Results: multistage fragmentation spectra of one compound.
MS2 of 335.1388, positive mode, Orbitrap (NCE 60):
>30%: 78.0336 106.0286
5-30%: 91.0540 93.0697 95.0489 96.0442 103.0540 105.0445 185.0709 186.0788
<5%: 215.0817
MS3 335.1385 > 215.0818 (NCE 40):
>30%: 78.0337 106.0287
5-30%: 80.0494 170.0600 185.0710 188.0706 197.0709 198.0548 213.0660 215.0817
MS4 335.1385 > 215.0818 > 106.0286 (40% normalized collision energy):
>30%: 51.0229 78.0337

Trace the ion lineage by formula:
C20H19N2O3+ -(C8H8O)-> C12H11N2O2+ -(C6H7NO)-> C6H4NO+
Q: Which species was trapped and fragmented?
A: [M+H]+
Q: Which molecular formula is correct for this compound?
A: C20H18N2O3
Q: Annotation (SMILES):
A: O=C(Nc1cccc(OCCOc2ccccc2)c1)c1cccnc1
Q: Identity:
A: N-[3-(2-phenoxyethoxy)phenyl]nicotinamide
